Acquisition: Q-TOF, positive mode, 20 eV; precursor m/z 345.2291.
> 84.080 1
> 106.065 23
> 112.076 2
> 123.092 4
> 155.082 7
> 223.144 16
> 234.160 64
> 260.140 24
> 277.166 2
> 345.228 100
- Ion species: [M+H]+
- How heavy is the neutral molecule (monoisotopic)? 344.2212
- Which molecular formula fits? C19H28N4O2
- Which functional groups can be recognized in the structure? amide, urea, pyridine, piperidine
- Annotated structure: CC(NC(=O)C1CCCN(C(=O)NC2CCCC2)C1)c1ccncc1
